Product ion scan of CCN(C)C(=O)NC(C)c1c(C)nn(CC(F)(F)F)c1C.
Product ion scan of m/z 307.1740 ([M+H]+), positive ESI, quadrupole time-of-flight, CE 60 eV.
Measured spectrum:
ProductMz & relative abundance & Annotation \\
70.0288 & 18 & C3H4NO+ \\
80.0497 & 21 & C5H6N+ \\
94.0654 & 23 & C6H8N+ \\
109.0763 & 54 & C6H9N2+ \\
121.0764 & 53 & C7H9N2+ \\
122.0839 & 41 & C7H10N2+ \\
124.0404 & 72 &  \\
135.0922 & 100 & C8H11N2+ \\
150.0584 & 35 &  \\
159.0734 & 40 &  \\
165.0826 & 22 & C9H10FN2+ \\
178.0983 & 15 & C9H12N3O+ \\
179.0801 & 57 & C7H10F3N2+ \\
185.0891 & 20 &  \\
204.0747 & 20 & C8H9F3N3+ \\
205.0953 & 85 & C9H12F3N2+ \\
